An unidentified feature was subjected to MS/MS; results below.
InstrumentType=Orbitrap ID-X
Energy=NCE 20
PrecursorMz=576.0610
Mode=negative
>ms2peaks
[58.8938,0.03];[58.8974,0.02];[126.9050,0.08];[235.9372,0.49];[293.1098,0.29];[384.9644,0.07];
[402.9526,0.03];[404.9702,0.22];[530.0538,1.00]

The [M+HCOO]- assignment implies a neutral mass of 576.0610 - 44.9982 = 531.0628 Da.
The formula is C21H21F3IN3O2 (-0.5 ppm, RDBE 11).
The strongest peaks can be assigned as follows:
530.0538 C21H20F3IN3O2-, loss of formic acid from the adduct (CH2O2)
235.9372 C6H4FIN-, loss of C16H18F2N2O4
126.9050 I-, loss of C22H22F3N3O4; iodide
Substructure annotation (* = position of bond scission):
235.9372 *Nc1ccc(I)cc1F
Output: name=Cobimetinib; formula=C21H21F3IN3O2; smiles=O=C(c1ccc(F)c(F)c1Nc1ccc(I)cc1F)N1CC(O)(C2CCCCN2)C1
Assign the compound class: Benzene and substituted derivatives / Benzoic acids and derivatives
